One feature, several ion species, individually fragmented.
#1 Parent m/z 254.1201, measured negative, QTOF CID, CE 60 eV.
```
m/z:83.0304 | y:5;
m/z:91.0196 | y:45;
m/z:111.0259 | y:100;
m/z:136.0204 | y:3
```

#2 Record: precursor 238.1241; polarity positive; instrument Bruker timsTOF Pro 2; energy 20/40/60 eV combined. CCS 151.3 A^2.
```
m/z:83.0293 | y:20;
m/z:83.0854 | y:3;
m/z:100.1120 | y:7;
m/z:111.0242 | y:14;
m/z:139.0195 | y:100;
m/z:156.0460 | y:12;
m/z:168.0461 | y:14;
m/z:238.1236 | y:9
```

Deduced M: 255.1274 from 254.1201 as [M-H]-, 255.1274 from 238.1241 as [M+H-H2O]+.
What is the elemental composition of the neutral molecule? C13H18FNO3
MS2 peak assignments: from the [M+H-H2O]+ precursor, 168.0461 C8H7FNO2+; 156.0460 C7H7FNO2+; 139.0195 C7H4FO2+; 111.0242 C6H4FO+; 83.0293 C5H4F+
Suggested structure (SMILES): CC(C)C(C)(O)CNC(=O)c1cc(F)ccc1O
